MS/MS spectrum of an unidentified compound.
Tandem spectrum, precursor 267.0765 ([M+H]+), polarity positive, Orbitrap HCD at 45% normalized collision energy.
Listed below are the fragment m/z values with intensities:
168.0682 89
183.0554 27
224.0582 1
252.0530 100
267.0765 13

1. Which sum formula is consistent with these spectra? C15H10N2O3
2. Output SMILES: COc1c(O)c(=O)n2c3ccccc3c3ccnc1c32
3. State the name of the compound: Nigakinone
